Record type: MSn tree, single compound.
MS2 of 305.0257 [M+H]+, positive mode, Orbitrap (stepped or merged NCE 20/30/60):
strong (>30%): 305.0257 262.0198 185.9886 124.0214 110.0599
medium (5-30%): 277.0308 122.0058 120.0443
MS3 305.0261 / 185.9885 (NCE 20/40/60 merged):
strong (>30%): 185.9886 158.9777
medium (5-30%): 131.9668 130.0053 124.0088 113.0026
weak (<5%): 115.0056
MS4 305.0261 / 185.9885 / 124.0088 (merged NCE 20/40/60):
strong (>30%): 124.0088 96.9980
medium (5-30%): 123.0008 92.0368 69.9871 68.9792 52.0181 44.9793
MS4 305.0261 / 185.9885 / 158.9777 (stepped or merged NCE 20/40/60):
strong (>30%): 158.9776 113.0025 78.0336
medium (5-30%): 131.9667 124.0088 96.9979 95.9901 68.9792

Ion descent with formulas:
C13H10ClN4OS+, minus C7H5NO gives C6H5ClN3S+, minus CHN gives C5H4ClN2S+
FORMULA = C13H9ClN4OS
SMILES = O=c1nc(SCc2ccccn2)nc2ccc(Cl)cn12
NAME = 7-chloro-2-[(2-pyridinylmethyl)sulfanyl]-4H-pyrido[1,2-a][1,3,5]triazin-4-one
